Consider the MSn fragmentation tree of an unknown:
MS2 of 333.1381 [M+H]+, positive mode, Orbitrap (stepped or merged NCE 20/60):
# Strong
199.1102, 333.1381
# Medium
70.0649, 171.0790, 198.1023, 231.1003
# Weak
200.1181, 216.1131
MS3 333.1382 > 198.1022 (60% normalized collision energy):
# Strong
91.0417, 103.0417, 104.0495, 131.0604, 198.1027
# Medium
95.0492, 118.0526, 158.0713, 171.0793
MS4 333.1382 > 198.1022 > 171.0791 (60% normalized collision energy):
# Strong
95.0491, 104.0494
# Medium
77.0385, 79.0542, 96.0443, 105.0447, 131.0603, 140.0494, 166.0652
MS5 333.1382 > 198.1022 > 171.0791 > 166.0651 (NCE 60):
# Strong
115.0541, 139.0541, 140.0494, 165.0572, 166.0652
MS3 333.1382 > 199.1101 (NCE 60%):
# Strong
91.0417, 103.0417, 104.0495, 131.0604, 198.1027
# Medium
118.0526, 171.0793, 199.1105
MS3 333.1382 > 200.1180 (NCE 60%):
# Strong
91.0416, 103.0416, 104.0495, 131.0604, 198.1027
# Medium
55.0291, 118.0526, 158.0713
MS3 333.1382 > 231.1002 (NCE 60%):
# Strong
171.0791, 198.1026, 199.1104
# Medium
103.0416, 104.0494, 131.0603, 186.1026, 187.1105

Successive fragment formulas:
C16H21N4O2S+ -(C4H9NO2S)-> C12H12N3+ -(C2H3)-> C10H9N3+
C16H21N4O2S+ -(C4H8NO2S)-> C12H13N3+
C16H21N4O2S+ -(C4H7NO2S)-> C12H14N3+
{"formula": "C16H20N4O2S", "smiles": "O=S(=O)(c1cccc(-c2nnc3n2CCCC3)c1)N1CCCC1"}
